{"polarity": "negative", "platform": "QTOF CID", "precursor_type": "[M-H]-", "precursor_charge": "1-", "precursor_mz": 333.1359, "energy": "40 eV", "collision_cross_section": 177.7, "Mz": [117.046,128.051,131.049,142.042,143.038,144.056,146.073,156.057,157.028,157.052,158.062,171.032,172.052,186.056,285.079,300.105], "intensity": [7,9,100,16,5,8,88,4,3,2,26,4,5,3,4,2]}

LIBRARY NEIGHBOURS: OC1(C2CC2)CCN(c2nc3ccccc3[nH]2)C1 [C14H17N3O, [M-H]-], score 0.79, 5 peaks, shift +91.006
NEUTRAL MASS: 334.1430
CANDIDATE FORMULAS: C19H18N4O2 (+0.6 ppm), C9H19FN10OS (-4.9 ppm), C12H23FN6S2 (+6.6 ppm), C14H24FN2O4P (-7.8 ppm), C9H21F3N6O2S (+9.9 ppm); 57 CHNOPSFCl formulas within 10 ppm
FORMULA: C19H18N4O2
FRAGMENTS: 158.062 C10H8NO-; 146.073 C8H8N3-; 131.049 C9H7O-
RDBE: 13
GROUPS: amide, methoxy, aniline nitrogen, nitrile, benzene ring, indole
SMILES: CNc1ccc(C#N)cc1NC(=O)Cc1c[nH]c2ccc(OC)cc12
